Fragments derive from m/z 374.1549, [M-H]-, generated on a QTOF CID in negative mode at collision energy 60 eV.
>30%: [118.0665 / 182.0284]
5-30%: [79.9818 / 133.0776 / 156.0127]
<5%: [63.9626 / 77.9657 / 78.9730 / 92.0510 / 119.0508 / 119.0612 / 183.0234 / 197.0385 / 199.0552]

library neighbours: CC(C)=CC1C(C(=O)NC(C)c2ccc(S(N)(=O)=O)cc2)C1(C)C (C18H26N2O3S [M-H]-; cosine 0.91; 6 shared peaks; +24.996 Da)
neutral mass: 375.1617
formula: C19H25N3O3S
smiles: Cc1ccc(CN(C)C(=O)NC(C)c2ccc(S(N)(=O)=O)cc2)c(C)c1
